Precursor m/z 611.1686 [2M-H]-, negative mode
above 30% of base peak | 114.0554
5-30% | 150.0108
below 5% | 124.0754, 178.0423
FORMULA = C14H15ClN4O2
SMILES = O=C(O)C1CCCN1Cc1cn(-c2ccc(Cl)cc2)nn1
INSTRUMENT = Bruker timsTOF Pro 2
COLLISION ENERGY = 60 eV
CCS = 231.1
